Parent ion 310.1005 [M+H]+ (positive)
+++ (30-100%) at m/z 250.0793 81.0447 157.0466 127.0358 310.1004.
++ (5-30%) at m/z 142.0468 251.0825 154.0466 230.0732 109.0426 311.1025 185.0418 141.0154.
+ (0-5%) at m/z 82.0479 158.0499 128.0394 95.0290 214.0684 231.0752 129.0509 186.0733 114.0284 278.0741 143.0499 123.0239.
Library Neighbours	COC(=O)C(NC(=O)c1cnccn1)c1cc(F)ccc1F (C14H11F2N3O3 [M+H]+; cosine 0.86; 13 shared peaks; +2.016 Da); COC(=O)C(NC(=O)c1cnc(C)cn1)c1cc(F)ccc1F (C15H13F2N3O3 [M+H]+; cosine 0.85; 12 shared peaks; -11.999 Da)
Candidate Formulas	C14H13F2N3O3 (+2.3 ppm), C12H15F4N3S (+3.0 ppm), C10H17F5NO2P (+4.9 ppm), C16H20ClNOS (-7.1 ppm), C10H19ClF3NO4 (-7.3 ppm); 48 CHNOPSFCl formulas within 10 ppm
Formula	C14H13F2N3O3
Fragments	250.0793 C12H10F2N3O+; 157.0466 C8H7F2O+; 81.0447 C4H5N2+
Rdbe	9
Groups	ester, amide, methoxy, benzene ring, pyrazole, aryl fluoride
Smiles	COC(=O)C(NC(=O)Cn1cccn1)c1cc(F)ccc1F
Instrument	Bruker timsTOF Pro 2
Collision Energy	stepped 20/40/60 eV
Ccs	168.6
